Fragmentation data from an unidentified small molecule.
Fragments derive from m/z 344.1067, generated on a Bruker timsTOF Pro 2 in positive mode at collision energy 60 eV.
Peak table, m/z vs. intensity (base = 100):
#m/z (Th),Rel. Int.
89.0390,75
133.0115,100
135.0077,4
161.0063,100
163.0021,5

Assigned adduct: [M+H]+. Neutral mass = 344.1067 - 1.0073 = 343.0994 Da.
formula_candidates=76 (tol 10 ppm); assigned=C17H17N3O3S; error=+1.1 ppm; rdbe=11
Sub-formulas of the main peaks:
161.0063 C9H5OS+, loss of C8H13N3O2
133.0115 C8H5S+, loss of C9H13N3O3
Substructures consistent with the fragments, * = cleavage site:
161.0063 *C(=O)c1cc2ccccc2s1
133.0115 *c1cc2ccccc2s1
Thus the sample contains 5-[(2R,4R)-1-(1-benzothiophene-2-carbonyl)-4-methoxypyrrolidin-2-yl]-3-methyl-1,2,4-oxadiazole (C17H17N3O3S), drawn as COC1CC(c2nc(C)no2)N(C(=O)c2cc3ccccc3s2)C1.
